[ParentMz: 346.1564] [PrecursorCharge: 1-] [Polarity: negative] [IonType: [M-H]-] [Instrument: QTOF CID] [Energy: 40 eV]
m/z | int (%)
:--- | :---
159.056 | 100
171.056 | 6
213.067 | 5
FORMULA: C21H21N3O2
SMILES: c1ccc2c(c1)CCN(C(=O)CCCc1nc3ccccc3c(=O)[nH]1)C2
